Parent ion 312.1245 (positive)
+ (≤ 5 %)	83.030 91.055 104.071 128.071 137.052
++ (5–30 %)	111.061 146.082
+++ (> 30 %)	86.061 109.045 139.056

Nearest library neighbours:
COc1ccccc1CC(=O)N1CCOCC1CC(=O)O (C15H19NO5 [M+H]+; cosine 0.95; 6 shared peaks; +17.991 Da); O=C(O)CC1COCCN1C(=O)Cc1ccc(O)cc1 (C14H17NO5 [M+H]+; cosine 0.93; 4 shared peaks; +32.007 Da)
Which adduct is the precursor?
[M+H]+
Identify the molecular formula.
C15H18FNO5
Annotation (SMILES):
COc1ccc(F)cc1CC(=O)N1CCOCC1CC(=O)O
Instrument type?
Bruker timsTOF Pro 2
Collision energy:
40 eV
Collision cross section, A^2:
167.0
